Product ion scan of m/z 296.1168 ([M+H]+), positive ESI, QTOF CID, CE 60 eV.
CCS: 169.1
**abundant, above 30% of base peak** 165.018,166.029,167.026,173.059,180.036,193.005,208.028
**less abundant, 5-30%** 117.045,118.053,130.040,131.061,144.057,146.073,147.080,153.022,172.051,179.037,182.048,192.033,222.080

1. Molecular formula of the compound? C14H18ClN3O2
2. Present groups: amide, benzene ring, imidazole, aryl chloride
3. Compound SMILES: CCOC(CC)C(=O)Nc1nc2cc(Cl)ccc2n1C
4. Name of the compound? N-(5-chloro-1-methyl-1H-1,3-benzodiazol-2-yl)-2-ethoxybutanamide
